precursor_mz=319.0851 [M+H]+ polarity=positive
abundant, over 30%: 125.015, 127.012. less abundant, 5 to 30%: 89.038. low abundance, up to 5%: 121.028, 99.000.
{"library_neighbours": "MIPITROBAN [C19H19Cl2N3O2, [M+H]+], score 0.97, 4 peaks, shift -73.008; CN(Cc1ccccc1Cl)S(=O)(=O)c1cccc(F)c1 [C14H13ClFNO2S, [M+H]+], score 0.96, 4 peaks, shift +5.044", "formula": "C16H15ClN2O3", "precursor_ion": "C16H16ClN2O3+", "fragments": "125.015 C7H6Cl+; 89.038 C7H5+", "groups": "amide, benzene ring, aryl chloride", "smiles": "NC(=O)c1ccccc1OCC(=O)NCc1cccc(Cl)c1", "name": "2-({[(3-chlorophenyl)methyl]carbamoyl}methoxy)benzamide", "instrument": "Bruker timsTOF Pro 2", "collision_energy": "40 eV", "ccs": "173.5"}
